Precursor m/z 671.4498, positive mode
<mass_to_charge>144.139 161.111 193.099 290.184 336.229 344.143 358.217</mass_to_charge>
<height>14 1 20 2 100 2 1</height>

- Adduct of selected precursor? [2M+H]+
- Which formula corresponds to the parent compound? C18H29N3O3
- In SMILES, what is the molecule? CCOCC1CCCN(C(=O)c2c(C)nc(C(C)(C)C)[nH]c2=O)C1
- Which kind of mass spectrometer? Bruker timsTOF Pro 2
- Energy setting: 40 eV
- Collision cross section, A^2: 261.2
